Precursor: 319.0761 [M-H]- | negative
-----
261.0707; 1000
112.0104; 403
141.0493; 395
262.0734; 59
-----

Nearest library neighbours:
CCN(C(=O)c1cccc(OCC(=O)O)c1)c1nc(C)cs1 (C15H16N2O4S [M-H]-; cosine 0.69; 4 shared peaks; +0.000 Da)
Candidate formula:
C15H16N2O4S
Can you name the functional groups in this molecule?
carboxylic acid, amide, benzene ring, thiazole
In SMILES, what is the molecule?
CCN(C(=O)c1ccc(OCC(=O)O)cc1)c1nc(C)cs1
Instrument:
Bruker timsTOF Pro 2
Energy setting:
stepped 20/40/60 eV
Collision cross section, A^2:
183.6
